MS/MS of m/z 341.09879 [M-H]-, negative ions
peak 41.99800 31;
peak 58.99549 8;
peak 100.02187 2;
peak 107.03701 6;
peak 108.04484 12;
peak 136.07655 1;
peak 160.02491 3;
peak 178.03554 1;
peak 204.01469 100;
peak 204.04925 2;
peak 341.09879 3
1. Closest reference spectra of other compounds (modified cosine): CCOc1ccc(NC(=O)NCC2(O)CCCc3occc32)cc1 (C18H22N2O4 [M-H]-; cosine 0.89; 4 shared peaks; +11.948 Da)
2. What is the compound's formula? C15H22N2O3S2
3. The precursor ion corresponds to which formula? C15H21N2O3S2-
4. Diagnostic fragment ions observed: 41.99800 = cyanate
5. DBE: 6
6. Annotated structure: CCOc1ccccc1NC(=O)NCC1(O)CSCCSC1
7. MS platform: Orbitrap ID-X
8. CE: stepped or merged NCE 15/20/60
